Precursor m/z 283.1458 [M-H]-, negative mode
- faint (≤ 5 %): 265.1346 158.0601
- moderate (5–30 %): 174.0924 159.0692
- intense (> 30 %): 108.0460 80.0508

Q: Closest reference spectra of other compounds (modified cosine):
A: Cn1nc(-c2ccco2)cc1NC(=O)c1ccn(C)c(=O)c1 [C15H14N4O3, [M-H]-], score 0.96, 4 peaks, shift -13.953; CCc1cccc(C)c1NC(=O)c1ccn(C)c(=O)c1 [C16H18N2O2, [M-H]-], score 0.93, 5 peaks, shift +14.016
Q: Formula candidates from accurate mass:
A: C10H20N8S (-0.3 ppm), C17H20N2O2 (+2.1 ppm), C7H18F2N8O2 (+3.5 ppm), C13H26ClFO3 (-8.4 ppm), C10H25FN4S2 (+9.2 ppm); 23 CHNOPSFCl formulas within 10 ppm
Q: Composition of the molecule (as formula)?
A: C17H20N2O2
Q: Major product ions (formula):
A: 174.0924 C11H12NO-, 159.0692 C10H9NO-, 108.0460 C6H6NO-, 80.0508 C5H6N-
Q: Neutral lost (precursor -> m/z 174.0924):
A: C6H7NO
Q: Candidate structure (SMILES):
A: CCc1cccc(CC)c1NC(=O)c1ccn(C)c(=O)c1
Q: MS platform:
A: Bruker timsTOF Pro 2
Q: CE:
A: 40 eV
Q: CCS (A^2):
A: 172.7
